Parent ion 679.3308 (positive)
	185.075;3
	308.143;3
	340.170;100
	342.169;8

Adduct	[2M+H]+
Formula	C16H25N3O3S
Smiles	N(C(=O)NCC1(CCOC)CC1)c1cc(C(=O)NCC)sc1C
Instrument	Bruker timsTOF Pro 2
Collision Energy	20 eV
Ccs	259.9
